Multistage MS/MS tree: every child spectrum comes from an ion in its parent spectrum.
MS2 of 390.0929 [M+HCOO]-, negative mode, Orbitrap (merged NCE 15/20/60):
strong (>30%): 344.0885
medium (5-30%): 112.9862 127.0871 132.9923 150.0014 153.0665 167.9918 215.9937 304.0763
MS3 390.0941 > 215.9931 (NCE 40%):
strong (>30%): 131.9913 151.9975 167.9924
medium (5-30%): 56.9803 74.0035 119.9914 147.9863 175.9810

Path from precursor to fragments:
C15H18F2N3O5S- -(C7H14N2O3)-> C8H4F2NO2S-
Question: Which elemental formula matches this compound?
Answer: C14H17F2N3O3S
Question: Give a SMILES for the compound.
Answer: CNC(=O)C1CCCN1C(=O)CNC(=O)c1ccsc1C(F)F
